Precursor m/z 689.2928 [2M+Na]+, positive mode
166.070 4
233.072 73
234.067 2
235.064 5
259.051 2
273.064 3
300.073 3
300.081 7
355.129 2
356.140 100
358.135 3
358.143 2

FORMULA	C17H23N3O2S
FRAGMENTS	356.140 C17H23N3NaO2S+, 233.072 C10H14N2NaOS+
SMILES	CC(C)(C)c1cc(NC(=O)CN2CCCC2c2cccs2)on1
INSTRUMENT	Bruker timsTOF Pro 2
COLLISION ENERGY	40 eV
CCS	269.7
